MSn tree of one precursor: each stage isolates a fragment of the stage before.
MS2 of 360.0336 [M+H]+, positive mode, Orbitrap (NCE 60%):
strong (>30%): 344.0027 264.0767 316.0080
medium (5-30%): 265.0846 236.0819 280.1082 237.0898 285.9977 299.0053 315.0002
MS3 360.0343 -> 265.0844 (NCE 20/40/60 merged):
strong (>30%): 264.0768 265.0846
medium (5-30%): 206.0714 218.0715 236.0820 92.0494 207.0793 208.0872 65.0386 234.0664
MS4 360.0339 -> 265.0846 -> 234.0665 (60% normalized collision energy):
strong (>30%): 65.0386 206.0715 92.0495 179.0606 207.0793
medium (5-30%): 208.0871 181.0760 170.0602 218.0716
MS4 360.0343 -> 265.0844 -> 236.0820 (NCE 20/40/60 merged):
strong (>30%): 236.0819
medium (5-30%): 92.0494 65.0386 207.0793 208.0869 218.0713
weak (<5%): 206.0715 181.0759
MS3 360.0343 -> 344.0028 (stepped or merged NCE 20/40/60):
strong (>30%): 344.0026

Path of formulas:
C16H15BrN3O2+ -(CH4Br)-> C15H11N3O2+ -(CH3O)-> C14H8N3O+
C16H15BrN3O2+ -(CH4Br)-> C15H11N3O2+ -(CHO)-> C14H10N3O+
C16H15BrN3O2+ -(CH4)-> C15H11BrN3O2+
{"formula": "C16H14BrN3O2", "smiles": "COc1cc2ncnc(Nc3cccc(Br)c3)c2cc1OC"}
